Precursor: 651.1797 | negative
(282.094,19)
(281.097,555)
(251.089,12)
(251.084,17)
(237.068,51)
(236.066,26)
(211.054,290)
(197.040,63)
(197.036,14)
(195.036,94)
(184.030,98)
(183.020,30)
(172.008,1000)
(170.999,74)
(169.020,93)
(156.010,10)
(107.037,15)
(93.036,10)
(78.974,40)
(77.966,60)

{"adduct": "[2M-H]-", "formula": "C14H18N2O5S", "fragments": "281.097 C13H17N2O3S-; 211.054 C9H11N2O2S-; 172.008 C6H6NO3S-", "groups": "carboxylic acid; aniline nitrogen; sulfonamide; benzene ring; morpholine", "smiles": "c1c(S(N)(=O)=O)ccc(N2CCOC(C3CC3)C2)c1C(=O)O", "name": "2-(2-cyclopropylmorpholin-4-yl)-5-sulfamoylbenzoic acid", "instrument": "Bruker timsTOF Pro 2", "collision_energy": "60 eV", "ccs": "232.8"}
